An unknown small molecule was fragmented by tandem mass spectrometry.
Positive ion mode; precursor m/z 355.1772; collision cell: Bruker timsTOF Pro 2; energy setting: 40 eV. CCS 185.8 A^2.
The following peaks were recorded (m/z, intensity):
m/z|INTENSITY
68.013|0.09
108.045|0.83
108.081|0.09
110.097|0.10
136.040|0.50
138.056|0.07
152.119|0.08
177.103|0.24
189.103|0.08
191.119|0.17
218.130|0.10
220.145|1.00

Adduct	[M+H]+
Neutral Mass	354.1692
Formula	C19H22N4O3
Rdbe	11
Smiles	O=C(c1conc1C1CC1)N1CC2CCCC2(c2nnc(C3CC3)o2)C1
